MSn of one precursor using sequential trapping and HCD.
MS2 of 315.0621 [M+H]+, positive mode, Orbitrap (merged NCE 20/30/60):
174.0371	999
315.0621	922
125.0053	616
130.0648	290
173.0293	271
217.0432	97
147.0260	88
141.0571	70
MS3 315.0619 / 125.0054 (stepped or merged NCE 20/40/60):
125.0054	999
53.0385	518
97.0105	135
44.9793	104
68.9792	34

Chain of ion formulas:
C16H15N2OS2+, minus C10H10N2S gives C6H5OS+
{"formula": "C16H14N2OS2", "smiles": "Cc1ccc(C(=O)NCc2cccnc2-c2ccsc2)s1"}
